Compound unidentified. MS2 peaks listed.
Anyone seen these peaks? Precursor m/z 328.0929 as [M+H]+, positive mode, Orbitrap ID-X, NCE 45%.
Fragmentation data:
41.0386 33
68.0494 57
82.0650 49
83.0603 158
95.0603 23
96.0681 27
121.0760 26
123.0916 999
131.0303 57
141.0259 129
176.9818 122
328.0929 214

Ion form [M+H]+; neutral M computed as 328.0929 - 1.0073 = 327.0856.
At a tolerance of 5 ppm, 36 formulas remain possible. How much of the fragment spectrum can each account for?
C14H15F2N3O2S +1.0 ppm, 100%
C11H16F3N3O3S -2.5 ppm, 100%
C9H10F5N7O -3.3 ppm, 93%
C9H16ClF2N7S +3.6 ppm, 97%
Same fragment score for C14H15F2N3O2S and C11H16F3N3O3S; reported formula C14H15F2N3O2S (error +1.0 ppm, RDBE 8).
Interpretation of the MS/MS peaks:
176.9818 C6H3F2O2S+, loss of C8H13N3
123.0916 C7H11N2+, loss of C7H5F2NO2S
83.0603 C4H7N2+, loss of C10H9F2NO2S
68.0494 C4H6N+, loss of C10H10F2N2O2S
41.0386 C3H5+, loss of C11H11F2N3O2S
Assigned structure Cc1nccn1CC1CN(S(=O)(=O)c2cc(F)cc(F)c2)C1; molecular formula C14H15F2N3O2S.
